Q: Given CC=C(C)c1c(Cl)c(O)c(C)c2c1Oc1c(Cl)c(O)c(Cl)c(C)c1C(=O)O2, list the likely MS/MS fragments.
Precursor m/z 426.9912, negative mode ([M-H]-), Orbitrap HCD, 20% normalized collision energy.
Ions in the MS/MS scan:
347.0226; I=334 <C18H13Cl2O3->
363.0177; I=54 <C18H13Cl2O4->
375.9893; I=77 <C18H10Cl2O5->
391.0129; I=187 <C19H13Cl2O5->
426.9896; I=999 <C19H14Cl3O5->
